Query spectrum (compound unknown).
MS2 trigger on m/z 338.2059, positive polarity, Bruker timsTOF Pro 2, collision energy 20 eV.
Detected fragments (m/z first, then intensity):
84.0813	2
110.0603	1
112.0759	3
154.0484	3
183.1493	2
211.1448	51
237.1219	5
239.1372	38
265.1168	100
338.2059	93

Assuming [M+H]+, subtracting the adduct gives 338.2059 - 1.0073 = 337.1986 Da for the neutral.
Mass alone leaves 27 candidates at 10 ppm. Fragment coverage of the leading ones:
C10H24FN9O3 0.0 ppm, 100%
C11H28N7O3P -1.5 ppm, 100%
C15H26F3N3O2 +2.7 ppm, 100%
C13H23N9O2 +3.4 ppm, 100%
C17H27N3O4 -4.5 ppm, 100%
The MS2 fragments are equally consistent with C15H26F3N3O2 and with C13H23N9O2; C15H26F3N3O2 is the formula (+2.7 ppm, RDBE 3).
The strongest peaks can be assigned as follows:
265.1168 C11H16F3N2O2+, loss of C4H11N
239.1372 C10H18F3N2O+, loss of C5H9NO
237.1219 C10H16F3N2O+, loss of C5H11NO
211.1448 C11H19N2O2+, loss of C4H8F3N
112.0759 C6H10NO+, loss of C9H17F3N2O
Structural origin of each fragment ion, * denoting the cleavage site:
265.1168 *C(=O)N1CCCC(C(=O)N(C)CCC(F)(F)F)C1
239.1372 *N1CCCC(C(=O)N(C)CCC(F)(F)F)C1
237.1219 *N1CCCC(C(=O)N(C)CCC(F)(F)F)C1
211.1448 *C(=O)C1CCCN(C(=O)NCC(C)C)C1
Pretty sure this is CC(C)CNC(=O)N1CCCC(C(=O)N(C)CCC(F)(F)F)C1 - formula checks out as C15H26F3N3O2.
